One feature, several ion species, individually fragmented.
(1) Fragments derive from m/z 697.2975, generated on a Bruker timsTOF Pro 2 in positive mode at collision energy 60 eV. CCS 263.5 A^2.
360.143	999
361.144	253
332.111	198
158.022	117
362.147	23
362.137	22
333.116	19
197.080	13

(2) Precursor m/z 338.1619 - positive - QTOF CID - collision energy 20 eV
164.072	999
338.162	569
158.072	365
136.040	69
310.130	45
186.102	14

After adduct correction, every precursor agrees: 337.1541 from 697.2975 as [2M+Na]+, 337.1546 from 338.1619 as [M+H]+.
- What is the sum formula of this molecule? C18H19N5O2
- Fragment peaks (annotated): from the [2M+Na]+ precursor, 360.143 C18H19N5NaO2+, 332.111 C16H15N5NaO2+, 158.022 C7H5NNaO2+
- Structure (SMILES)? CCOc1nc(C)ccc1C(=O)NCc1cccnc1-n1cccn1
- What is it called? 2-ethoxy-6-methyl-N-{[2-(1H-pyrazol-1-yl)pyridin-3-yl]methyl}pyridine-3-carboxamide
